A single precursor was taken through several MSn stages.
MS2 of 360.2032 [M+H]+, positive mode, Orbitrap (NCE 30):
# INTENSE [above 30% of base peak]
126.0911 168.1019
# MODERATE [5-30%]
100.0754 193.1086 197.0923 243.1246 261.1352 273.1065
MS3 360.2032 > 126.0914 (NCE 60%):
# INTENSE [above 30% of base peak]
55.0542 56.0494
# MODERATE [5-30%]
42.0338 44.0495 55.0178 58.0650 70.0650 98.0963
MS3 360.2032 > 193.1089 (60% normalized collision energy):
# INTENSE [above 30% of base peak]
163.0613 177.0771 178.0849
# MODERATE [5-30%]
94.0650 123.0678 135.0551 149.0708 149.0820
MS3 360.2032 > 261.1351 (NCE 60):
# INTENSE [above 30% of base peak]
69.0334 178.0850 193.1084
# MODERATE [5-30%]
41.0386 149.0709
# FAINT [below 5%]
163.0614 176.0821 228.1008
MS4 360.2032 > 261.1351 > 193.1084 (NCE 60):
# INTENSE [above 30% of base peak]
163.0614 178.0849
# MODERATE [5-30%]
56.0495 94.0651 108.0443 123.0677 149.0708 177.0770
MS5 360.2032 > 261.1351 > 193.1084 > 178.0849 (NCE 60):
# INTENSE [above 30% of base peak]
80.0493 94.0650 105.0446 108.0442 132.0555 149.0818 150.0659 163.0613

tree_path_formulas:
C18H26N5O3+ -(C11H14N4O2)-> C7H12NO+
C18H26N5O3+ -(C9H13NO2)-> C9H13N4O+
C18H26N5O3+ -(C5H9NO)-> C13H17N4O2+ -(C4H4O)-> C9H13N4O+ -(CH3)-> C8H10N4O+
{"formula": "C18H25N5O3", "smiles": "Cn1c(C)cc2c(c(NC(=O)CC(C)N3CCCCC3=O)nn2C)c1=O"}
